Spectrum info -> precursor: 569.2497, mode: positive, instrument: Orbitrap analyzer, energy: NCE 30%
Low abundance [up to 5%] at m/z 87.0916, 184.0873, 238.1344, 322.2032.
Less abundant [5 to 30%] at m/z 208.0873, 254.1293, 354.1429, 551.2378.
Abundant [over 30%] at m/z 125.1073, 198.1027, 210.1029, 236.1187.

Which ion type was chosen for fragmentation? [M+H]+. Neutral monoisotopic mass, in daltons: 568.2410. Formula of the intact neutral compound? C29H31F3N6O3. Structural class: Benzoic acids and derivatives. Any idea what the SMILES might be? O=C(NCC(=O)N1CCC(NC2CCC(O)(c3ccc(-c4ncccn4)cn3)CC2)C1)c1cccc(C(F)(F)F)c1.
